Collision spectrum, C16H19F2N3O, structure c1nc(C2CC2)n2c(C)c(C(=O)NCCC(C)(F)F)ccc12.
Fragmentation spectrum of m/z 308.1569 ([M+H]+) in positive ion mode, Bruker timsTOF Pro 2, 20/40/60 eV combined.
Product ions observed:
m/z 77.039   5%; 79.055   4%; 104.050   4%; 106.066   7%; 133.077   3%; 144.080   4%; 156.069   16% [C10H8N2+]; 170.084   3% [C11H10N2+]; 171.092   15% [C11H11N2+]; 172.090   4%; 199.087   15% [C12H11N2O+]; 308.157   100% [C16H20F2N3O+]
